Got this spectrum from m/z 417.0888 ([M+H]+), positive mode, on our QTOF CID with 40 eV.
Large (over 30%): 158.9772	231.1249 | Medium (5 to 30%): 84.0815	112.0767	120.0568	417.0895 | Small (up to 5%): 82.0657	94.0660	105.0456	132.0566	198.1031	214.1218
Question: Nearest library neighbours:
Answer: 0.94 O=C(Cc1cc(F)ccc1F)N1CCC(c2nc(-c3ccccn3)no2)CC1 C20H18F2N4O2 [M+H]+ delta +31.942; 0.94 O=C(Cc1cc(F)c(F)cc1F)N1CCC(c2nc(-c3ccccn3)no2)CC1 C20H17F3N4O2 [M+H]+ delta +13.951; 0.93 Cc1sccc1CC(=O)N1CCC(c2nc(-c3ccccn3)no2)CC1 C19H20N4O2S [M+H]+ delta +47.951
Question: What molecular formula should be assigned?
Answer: C20H18Cl2N4O2
Question: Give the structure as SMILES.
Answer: O=C(Cc1c(Cl)cccc1Cl)N1CCC(c2nc(-c3ccccn3)no2)CC1
Question: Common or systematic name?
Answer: 2-(2,6-dichlorophenyl)-1-{4-[3-(pyridin-2-yl)-1,2,4-oxadiazol-5-yl]piperidin-1-yl}ethan-1-one
